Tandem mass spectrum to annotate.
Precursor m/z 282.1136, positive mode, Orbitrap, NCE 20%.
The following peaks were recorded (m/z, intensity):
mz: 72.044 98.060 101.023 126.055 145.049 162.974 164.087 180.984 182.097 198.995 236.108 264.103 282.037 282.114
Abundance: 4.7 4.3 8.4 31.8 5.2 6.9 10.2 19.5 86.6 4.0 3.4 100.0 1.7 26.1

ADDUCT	[M+H]+
NEUTRAL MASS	281.1063
PRECURSOR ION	C14H17FNO4+
FRAGMENTS	264.103 C14H15FNO3+, 182.097 C10H13FNO+, 164.087 C10H11FN+, 126.055 C6H8NO2+, 101.023 C4H5O3+
NEUTRAL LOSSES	H2O (water) to 264.103
FORMULA	C14H16FNO4
RDBE	7
GROUPS	carboxylic acid; amide; benzene ring; morpholine; aryl fluoride
SMILES	c1(F)ccc(C2CN(C(=O)CCC(=O)O)CCO2)cc1
